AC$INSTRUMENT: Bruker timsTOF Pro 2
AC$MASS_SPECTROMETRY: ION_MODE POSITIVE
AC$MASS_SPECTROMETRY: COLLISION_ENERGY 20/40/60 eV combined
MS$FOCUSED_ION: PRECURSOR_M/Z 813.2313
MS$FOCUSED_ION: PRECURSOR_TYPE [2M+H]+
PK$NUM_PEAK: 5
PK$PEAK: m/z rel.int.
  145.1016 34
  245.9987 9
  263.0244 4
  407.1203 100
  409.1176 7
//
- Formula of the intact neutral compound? C20H23ClN2O3S
- Functional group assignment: amide, sulfonamide, benzene ring, aryl chloride
- Best-matching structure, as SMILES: CN(C)S(=O)(=O)c1ccc(Cl)c(C(=O)NCC2CCCc3ccccc32)c1
